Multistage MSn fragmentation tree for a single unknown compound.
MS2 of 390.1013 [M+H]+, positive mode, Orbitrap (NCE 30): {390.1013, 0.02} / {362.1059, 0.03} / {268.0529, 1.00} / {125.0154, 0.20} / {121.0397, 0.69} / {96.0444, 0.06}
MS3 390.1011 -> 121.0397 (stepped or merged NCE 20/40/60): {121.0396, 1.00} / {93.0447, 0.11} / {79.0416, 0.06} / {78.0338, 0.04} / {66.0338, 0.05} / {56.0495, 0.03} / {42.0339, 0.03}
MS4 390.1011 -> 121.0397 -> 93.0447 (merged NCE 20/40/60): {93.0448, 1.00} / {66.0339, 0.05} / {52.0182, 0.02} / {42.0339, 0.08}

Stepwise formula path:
C22H17ClN3O2+ -(C16H12ClNO)-> C6H5N2O+ -(CO)-> C5H5N2+
FORMULA	C22H16ClN3O2
SMILES	O=C(Nc1ccncc1)C(=O)c1cn(Cc2ccc(Cl)cc2)c2ccccc12
NAME	Indibulin
